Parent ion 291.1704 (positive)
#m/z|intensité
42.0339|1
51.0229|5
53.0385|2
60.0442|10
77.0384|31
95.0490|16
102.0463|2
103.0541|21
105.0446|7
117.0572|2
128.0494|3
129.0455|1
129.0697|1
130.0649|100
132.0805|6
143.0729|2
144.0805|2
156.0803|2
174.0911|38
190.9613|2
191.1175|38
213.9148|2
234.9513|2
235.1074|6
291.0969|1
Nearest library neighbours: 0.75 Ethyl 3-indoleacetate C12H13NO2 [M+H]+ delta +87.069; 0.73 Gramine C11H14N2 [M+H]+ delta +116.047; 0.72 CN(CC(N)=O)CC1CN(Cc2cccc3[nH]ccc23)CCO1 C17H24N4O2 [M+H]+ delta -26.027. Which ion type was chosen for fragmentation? [M+H]+. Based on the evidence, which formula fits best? C16H22N2O3. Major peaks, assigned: 191.1175 C11H15N2O+; 174.0911 C11H12NO+; 130.0649 C9H8N+; 77.0384 C6H5+; 60.0442 C2H6NO+. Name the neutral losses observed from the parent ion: C5H8O2 (a Boc group, as isobutene + CO2) to 191.1175. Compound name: Boc-d-tryptophanol. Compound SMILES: CC(C)(C)OC(=O)NC(CO)Cc1c[nH]c2ccccc12. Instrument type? Orbitrap ID-X, MSn scans merged into one pseudo-MS2. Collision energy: stepped or merged NCE 15/20/40/60.
